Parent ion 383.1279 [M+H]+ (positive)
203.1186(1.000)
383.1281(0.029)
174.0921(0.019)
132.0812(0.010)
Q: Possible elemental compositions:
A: C13H18F4N6OS (+1.9 ppm), C20H19ClN4O2 (+2.5 ppm), C22H19FO5 (-2.7 ppm), C11H23N6O5PS (+4.7 ppm); 147 CHNOPSFCl formulas within 10 ppm
Q: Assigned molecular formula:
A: C20H19ClN4O2
Q: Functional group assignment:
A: amide; tertiary amine; benzene ring; aryl chloride
Q: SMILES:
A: CC(=O)Nc1cccc2c1CCN(Cc1nc(-c3ccc(Cl)cc3)no1)C2
Q: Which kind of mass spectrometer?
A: Bruker timsTOF Pro 2
Q: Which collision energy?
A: 20 eV
Q: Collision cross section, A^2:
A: 197.9
